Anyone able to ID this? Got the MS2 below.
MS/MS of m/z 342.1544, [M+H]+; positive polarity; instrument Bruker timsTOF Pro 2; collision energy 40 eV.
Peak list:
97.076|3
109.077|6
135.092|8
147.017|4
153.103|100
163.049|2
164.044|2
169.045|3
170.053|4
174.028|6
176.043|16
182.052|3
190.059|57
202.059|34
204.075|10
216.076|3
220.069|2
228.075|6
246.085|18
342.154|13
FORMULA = C15H18F3N5O
SMILES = Cc1cc(C)n(CC2CN(c3nccc(C(F)(F)F)n3)CCO2)n1
